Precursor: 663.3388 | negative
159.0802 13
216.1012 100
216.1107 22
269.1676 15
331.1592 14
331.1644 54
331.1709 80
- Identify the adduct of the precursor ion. [2M-H]-
- Neutral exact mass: 332.1736
- What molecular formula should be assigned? C18H24N2O4
- Propose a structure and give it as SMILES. Cc1ccccc1C1CC1C(=O)N1CC(O)C(N(C)CC(=O)O)C1
- Putative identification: 2-{[(4R)-4-hydroxy-1-[2-(2-methylphenyl)cyclopropanecarbonyl]pyrrolidin-3-yl](methyl)amino}acetic acid
- Instrument: Bruker timsTOF Pro 2
- Which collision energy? 60 eV
- CCS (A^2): 259.1
